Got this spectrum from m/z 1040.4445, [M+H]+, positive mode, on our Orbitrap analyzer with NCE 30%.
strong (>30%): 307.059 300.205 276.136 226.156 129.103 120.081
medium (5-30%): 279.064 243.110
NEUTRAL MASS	1039.4368
FORMULA	C46H65N13O11S2
FRAGMENTS	120.081 C8H10N+
DIAGNOSTIC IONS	120.081 = phenylalanine immonium
CLASS	Amino acids, peptides, and analogues
SMILES	NCCCCC(NC(=O)C1CCCN1C(=O)C1CSSCC(N)C(=O)NC(Cc2ccccc2)C(=O)NC(Cc2ccccc2)C(=O)NC(CCC(N)=O)C(=O)NC(CC(N)=O)C(=O)N1)C(=O)NCC(N)=O
NAME	Felypressin
